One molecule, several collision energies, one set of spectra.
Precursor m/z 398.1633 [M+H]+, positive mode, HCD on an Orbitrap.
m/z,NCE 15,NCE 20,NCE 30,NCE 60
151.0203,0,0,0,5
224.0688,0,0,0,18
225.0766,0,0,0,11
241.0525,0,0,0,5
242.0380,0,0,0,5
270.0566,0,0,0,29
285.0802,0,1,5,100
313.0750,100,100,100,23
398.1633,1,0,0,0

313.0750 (C15H13N4O2S+) dominates at low energy and 285.0802 (C14H13N4OS+) at high energy.
fragments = 313.0750 C15H13N4O2S+; 285.0802 C14H13N4OS+; 225.0766 C12H9N4O+
formula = C20H23N5O2S
smiles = COc1ccccc1-n1ncc2c(C)nnc(SCC(=O)N3CCCCC3)c21
